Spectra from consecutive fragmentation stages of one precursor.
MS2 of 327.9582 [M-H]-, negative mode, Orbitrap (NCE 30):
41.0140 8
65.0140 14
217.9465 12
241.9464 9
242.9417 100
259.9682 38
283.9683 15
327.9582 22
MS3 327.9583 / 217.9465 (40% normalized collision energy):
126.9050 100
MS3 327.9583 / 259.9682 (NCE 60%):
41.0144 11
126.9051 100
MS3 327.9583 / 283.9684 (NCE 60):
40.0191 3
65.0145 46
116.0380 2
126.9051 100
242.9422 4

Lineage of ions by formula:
C10H7IN3O2-, minus CO2 gives C9H7IN3-
formula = C10H8IN3O2
name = 2-amino-6-(4-iodophenoxy)-4-pyrimidinol
smiles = Nc1nc(Oc2ccc(I)cc2)cc(=O)[nH]1
